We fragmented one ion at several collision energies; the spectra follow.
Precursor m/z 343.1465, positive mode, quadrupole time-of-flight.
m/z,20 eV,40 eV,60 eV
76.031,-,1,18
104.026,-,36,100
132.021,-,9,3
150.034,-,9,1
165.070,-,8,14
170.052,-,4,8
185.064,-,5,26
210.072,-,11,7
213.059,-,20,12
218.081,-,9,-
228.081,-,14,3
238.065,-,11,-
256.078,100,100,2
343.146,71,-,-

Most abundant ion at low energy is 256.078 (C15H11FNO2+); at high energy it is 104.026 (C7H4O+).
adduct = [M+H]+
fragments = 256.078 C15H11FNO2+, 213.059 C13H8FNO+, 210.072 C14H9FN+, 185.064 C12H8FN+, 104.026 C7H4O+, 76.031 C6H4+
formula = C19H19FN2O3
name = N-(3-fluoro-2-methylphenyl)-4-(morpholine-4-carbonyl)benzamide
smiles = Cc1c(F)cccc1NC(=O)c1ccc(C(=O)N2CCOCC2)cc1
